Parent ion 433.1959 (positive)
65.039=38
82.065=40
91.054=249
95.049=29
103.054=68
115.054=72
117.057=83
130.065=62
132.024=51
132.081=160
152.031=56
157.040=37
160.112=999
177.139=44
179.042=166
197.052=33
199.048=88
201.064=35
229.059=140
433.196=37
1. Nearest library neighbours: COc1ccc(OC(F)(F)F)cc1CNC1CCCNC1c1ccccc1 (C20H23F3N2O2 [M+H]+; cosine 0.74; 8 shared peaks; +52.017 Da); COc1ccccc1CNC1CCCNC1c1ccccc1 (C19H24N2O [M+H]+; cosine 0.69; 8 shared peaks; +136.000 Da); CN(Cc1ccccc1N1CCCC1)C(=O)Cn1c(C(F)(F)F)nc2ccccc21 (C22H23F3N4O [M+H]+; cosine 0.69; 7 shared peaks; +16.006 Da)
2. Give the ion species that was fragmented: [M+H]+
3. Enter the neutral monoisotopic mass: 432.1885
4. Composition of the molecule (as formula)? C21H23F3N6O
5. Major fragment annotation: 160.112 C11H14N+, 132.081 C9H10N+, 91.054 C7H7+
6. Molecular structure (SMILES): COc1ccc(-n2nnnc2C(F)(F)F)cc1CNC1CCCNC1c1ccccc1
7. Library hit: Vofopitant
8. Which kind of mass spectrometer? Orbitrap ID-X, MSn scans merged into one pseudo-MS2
9. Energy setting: merged NCE 15/20/30/40/60
